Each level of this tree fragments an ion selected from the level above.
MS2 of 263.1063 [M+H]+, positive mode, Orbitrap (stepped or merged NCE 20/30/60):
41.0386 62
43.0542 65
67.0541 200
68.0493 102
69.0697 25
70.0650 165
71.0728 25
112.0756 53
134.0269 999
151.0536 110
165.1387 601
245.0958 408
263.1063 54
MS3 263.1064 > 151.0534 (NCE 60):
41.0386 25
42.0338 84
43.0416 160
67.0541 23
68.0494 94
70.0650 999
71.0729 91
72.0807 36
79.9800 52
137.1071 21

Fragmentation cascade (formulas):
C10H19N2O4S+ -(C6H8O2)-> C4H11N2O2S+
Q: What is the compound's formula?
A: C10H18N2O4S
Q: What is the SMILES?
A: O=C(O)C1CCC(NS(=O)(=O)N2CCCC2)C1
